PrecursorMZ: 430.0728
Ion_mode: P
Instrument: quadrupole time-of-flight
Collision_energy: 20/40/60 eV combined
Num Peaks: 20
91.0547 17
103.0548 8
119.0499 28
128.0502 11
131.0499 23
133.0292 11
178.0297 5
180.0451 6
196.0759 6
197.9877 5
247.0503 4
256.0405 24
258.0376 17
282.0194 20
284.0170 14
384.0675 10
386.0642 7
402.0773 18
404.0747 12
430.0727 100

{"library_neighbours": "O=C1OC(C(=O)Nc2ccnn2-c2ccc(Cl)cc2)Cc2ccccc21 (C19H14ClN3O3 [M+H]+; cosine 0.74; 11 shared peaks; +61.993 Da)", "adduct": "[M+H]+", "neutral_mass": "429.0647", "candidate_formulas": "C21H17Cl2N3O3 (+1.9 ppm), C13H16N7O6PS (+8.1 ppm), C12H17F6N3O3S2 (+9.3 ppm); 276 CHNOPSFCl formulas within 10 ppm", "formula": "C21H17Cl2N3O3", "fragments": "402.0773 C20H18Cl2N3O2+; 282.0194 C12H10Cl2N3O+; 256.0405 C11H12Cl2N3+; 133.0292 C8H5O2+; 131.0499 C9H7O+; 128.0502 C9H6N+; 119.0499 C8H7O+; 91.0547 C7H7+", "groups": "lactone; amide; benzene ring; pyrazole; aryl chloride", "smiles": "Cc1nn(-c2ccc(Cl)c(Cl)c2)c(NC(=O)C2Cc3ccccc3C(=O)O2)c1C"}
